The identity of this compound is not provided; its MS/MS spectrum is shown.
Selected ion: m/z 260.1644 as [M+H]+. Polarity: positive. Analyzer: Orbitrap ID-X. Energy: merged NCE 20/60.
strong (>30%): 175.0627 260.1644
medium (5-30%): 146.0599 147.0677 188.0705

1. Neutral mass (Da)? 259.1572
2. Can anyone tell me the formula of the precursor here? C16H22NO2+
3. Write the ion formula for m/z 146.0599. C9H8NO+
4. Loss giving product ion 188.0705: C5H12
5. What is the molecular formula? C16H21NO2
6. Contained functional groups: benzene ring, pyridine
7. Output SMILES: CCCCCCCc1[nH]c2ccccc2c(=O)c1O
8. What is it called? 2-HEPTYL-3-HYDROXY-4-QUINOLONE
